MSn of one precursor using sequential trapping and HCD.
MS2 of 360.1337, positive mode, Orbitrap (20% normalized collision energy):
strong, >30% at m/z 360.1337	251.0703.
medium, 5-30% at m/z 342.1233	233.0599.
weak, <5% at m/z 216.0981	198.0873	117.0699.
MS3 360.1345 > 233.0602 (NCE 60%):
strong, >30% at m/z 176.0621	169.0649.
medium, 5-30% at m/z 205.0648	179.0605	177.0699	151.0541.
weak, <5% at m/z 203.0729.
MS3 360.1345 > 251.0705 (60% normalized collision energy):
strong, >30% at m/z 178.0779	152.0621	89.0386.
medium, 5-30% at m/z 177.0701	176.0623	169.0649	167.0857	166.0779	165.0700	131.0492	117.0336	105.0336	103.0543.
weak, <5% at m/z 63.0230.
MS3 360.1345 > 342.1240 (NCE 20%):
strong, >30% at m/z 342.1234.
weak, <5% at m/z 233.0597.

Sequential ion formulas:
C21H18N3O3+ -(C5H9N3O)-> C16H9O2+
C21H18N3O3+ -(C5H7N3)-> C16H11O3+
C21H18N3O3+ -(H2O)-> C21H16N3O2+
Which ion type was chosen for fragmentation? [M+H]+
State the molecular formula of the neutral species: C21H17N3O3
Resolved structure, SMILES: C1c2cc(C(=O)NCc3ncccn3)ccc2C(=O)OC1c1ccccc1
Putative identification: 1-oxo-3-phenyl-N-[(pyrimidin-2-yl)methyl]-3,4-dihydro-1H-2-benzopyran-6-carboxamide
